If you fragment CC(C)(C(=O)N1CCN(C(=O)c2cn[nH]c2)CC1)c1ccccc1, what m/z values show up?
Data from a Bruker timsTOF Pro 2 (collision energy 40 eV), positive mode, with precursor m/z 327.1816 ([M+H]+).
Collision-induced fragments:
strong (>30%): 91.0547 119.0862 [C9H11+]
medium (5-30%): 87.0922 [C4H11N2+] 95.0244 [C4H3N2O+] 181.1098 [C8H13N4O+]
Ion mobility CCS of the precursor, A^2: 180.8
